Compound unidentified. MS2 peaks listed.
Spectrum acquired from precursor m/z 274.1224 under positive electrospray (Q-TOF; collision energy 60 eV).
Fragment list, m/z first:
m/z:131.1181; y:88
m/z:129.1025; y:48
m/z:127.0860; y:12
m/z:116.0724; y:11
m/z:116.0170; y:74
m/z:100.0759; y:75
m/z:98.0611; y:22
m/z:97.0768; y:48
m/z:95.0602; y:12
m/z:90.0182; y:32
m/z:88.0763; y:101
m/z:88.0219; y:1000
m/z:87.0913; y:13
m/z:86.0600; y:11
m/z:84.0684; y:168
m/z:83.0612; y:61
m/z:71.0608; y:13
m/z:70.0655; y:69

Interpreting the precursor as [M+H]+ gives M = 274.1224 - 1.0073, i.e. 273.1151 Da.
The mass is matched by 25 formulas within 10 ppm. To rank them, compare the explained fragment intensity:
C11H19N3O3S +1.5 ppm, 84%
C8H20FN3O4S -2.7 ppm, 79%
C6H20ClN7OS +4.6 ppm, 79%
C9H16FN7S -7.6 ppm, 68%
Most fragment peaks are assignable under C11H19N3O3S, so it is kept (+1.5 ppm, RDBE 4).
My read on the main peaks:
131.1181 C6H15N2O+, loss of C5H5NO2S
116.0170 C4H6NOS+, loss of C7H14N2O2
100.0759 C5H10NO+, loss of C6H10N2O2S
88.0763 C4H10NO+, loss of C7H10N2O2S
88.0219 C3H6NS+, loss of C8H14N2O3
84.0684 C4H8N2+, loss of C7H12NO3S
70.0655 C4H8N+, loss of C7H12N2O3S
Fragment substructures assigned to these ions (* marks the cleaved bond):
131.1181 *N1CCN(CCO)CC1
116.0170 *CN1CSCC1=O
84.0684 *N1CCN(*)CC1
Top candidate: 3-{2-[4-(2-hydroxyethyl)piperazin-1-yl]-2-oxoethyl}-1,3-thiazolidin-4-one, C11H19N3O3S, SMILES O=C(CN1CSCC1=O)N1CCN(CCO)CC1
